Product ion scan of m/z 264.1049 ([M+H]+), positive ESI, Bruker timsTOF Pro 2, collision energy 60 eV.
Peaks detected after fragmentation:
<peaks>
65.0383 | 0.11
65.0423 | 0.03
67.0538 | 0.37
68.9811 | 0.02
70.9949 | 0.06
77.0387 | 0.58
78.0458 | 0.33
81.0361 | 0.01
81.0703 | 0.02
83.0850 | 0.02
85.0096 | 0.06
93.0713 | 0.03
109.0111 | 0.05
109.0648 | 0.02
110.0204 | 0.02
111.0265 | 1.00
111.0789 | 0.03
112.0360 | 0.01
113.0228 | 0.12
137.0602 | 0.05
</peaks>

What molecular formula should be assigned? C14H17NO2S. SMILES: c1ccc(C(C)NC(=O)c2c(C)oc(C)c2C)s1. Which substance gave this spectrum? 2,4,5-trimethyl-N-[1-(thiophen-2-yl)ethyl]furan-3-carboxamide.
